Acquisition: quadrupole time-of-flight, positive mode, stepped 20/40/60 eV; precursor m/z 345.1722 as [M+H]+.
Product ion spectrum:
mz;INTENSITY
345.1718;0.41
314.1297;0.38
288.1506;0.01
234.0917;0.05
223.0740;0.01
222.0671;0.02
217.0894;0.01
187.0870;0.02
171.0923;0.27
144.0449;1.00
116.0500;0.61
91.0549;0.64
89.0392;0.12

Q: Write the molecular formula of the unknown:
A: C21H20N4O
Q: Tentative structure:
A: CN(Cc1nccn1Cc1ccccc1)C(=O)c1cc2ccccn2c1
